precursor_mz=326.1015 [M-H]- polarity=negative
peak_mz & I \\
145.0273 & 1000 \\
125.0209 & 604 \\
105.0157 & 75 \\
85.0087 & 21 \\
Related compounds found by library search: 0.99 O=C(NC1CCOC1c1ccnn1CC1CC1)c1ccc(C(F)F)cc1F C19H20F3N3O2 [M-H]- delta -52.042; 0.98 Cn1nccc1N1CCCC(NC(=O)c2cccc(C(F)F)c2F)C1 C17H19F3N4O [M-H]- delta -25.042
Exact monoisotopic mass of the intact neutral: 327.1082
Possible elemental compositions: C19H18FNOS (-1.6 ppm), C16H16F3NO3 (+1.7 ppm), C13H18ClN5O3 (-3.2 ppm), C10H17F3N5O2P (+4.8 ppm); 55 CHNOPSFCl formulas within 10 ppm
Which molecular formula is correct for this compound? C16H16F3NO3
Connectivity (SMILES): O=C(c1ccc(C(F)F)cc1F)N1CCC2(C(=O)O)CCCC12
Which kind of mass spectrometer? Bruker timsTOF Pro 2
Which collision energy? 40 eV
CCS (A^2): 175.2
